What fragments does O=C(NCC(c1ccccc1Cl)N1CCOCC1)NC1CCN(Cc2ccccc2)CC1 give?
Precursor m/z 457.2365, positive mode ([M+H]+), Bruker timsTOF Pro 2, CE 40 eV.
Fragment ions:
strong (>30%): 91.0549 [C7H7+] 174.1287 [C12H16N+] 217.1337 [C13H17N2O+]
medium (5-30%): 88.0761 [C4H10NO+] 154.0425 [C8H9ClN+] 180.0211 [C9H7ClNO+] 191.1544 [C12H19N2+] 267.0896 [C13H16ClN2O2+] 370.1681 [C21H25ClN3O+]
weak (<5%): 125.0715 [C6H9N2O+] 162.0115 [C9H5ClN+] 224.0841 [C12H15ClNO+]
Collision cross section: 209.2
